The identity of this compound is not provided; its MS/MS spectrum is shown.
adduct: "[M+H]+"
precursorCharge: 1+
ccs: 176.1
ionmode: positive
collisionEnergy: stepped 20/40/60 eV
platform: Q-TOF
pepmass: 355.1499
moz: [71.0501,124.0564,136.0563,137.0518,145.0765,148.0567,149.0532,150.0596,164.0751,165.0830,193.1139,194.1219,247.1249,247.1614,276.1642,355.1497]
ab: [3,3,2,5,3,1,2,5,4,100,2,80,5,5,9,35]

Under [M+H]+, neutral M equals 355.1499 - 1.0073 = 354.1426 Da.
formula_candidates=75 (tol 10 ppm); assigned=C17H23FN2O3S; error=+3.6 ppm; rdbe=7
Which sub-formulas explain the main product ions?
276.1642 C16H21FN2O+, loss of CH3O2S
247.1614 C15H20FN2+, loss of C2H4O3S
247.1249 C14H16FN2O+, loss of C3H8O2S
165.0830 C9H10FN2+, loss of C8H14O3S
164.0751 C6H14NO2S+, loss of C11H10FNO
150.0596 C5H12NO2S+, loss of C12H12FNO
145.0765 C9H9N2+, loss of C8H15FO3S
Compound: CCCN1CCN(C(=O)C2(S(C)(=O)=O)CCC2)c2cc(F)ccc21; Formula: C17H23FN2O3S
